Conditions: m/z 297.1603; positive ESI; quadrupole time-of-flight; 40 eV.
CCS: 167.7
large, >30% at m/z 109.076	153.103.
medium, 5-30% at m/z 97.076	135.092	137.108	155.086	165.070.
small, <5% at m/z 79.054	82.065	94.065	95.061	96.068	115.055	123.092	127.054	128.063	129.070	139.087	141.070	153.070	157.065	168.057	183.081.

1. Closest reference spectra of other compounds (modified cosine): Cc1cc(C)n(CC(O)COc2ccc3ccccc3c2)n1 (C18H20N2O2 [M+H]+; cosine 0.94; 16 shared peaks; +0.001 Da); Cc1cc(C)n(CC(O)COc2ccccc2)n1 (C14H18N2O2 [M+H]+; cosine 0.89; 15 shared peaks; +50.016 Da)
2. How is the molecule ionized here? [M+H]+
3. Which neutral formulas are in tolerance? C13H23F3N2S (-1.3 ppm), C18H20N2O2 (+1.8 ppm), C10H24N4O4S (+4.0 ppm); 24 CHNOPSFCl formulas within 10 ppm
4. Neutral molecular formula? C18H20N2O2
5. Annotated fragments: 165.070 C13H9+; 155.086 C12H11+; 153.103 C8H13N2O+; 153.070 C12H9+; 137.108 C8H13N2+; 135.092 C8H11N2+; 109.076 C6H9N2+; 97.076 C5H9N2+
6. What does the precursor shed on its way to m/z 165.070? C5H12N2O2
7. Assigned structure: Cc1cc(C)n(CC(O)COc2cccc3ccccc23)n1
